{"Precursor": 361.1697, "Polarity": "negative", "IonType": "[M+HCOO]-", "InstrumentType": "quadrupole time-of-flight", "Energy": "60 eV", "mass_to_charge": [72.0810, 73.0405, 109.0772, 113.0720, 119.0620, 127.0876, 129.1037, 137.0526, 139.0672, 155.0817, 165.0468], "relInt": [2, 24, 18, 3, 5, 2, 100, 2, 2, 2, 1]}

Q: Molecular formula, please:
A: C14H22F2N4O2
Q: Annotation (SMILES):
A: Cc1nn(C(F)F)c(C)c1CC(=O)NCC(=O)NC(C)(C)C
Q: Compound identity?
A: N-tert-butyl-2-{2-[1-(difluoromethyl)-3,5-dimethyl-1H-pyrazol-4-yl]acetamido}acetamide
